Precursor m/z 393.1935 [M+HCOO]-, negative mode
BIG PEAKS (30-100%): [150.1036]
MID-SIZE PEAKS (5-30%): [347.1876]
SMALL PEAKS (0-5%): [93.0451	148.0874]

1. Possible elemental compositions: C21H24N4O (+0.8 ppm), C17H32O5S (-5.0 ppm), C18H30F2O2S (+5.3 ppm), C11H27F3N6OS (+9.7 ppm); 36 CHNOPSFCl formulas within 10 ppm
2. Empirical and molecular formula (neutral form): C21H24N4O
3. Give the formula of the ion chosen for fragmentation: C22H25N4O3-
4. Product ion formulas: 347.1876 C21H23N4O-; 150.1036 C8H12N3-; 148.0874 C8H10N3-
5. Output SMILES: CC(NC(=O)N1CCC(c2c[nH]cn2)CC1)c1cccc2ccccc12
6. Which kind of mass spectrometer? Bruker timsTOF Pro 2
7. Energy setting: stepped 20/40/60 eV
8. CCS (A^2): 209.2
